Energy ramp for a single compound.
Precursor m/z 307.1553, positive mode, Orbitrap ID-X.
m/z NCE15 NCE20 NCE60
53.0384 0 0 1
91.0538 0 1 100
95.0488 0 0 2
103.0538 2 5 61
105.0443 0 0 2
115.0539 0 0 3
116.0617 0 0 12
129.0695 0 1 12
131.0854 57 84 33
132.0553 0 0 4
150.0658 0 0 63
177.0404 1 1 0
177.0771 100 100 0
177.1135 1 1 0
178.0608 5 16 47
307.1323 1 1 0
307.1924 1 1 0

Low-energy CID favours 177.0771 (C8H9N4O+), whereas high-energy CID favours 91.0538 (C7H7+).
1. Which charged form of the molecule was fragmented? [M+H]+
2. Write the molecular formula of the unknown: C18H18N4O
3. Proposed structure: Cn1cnc2c(C(=O)NC3(c4ccccc4)CCC3)ccnc21
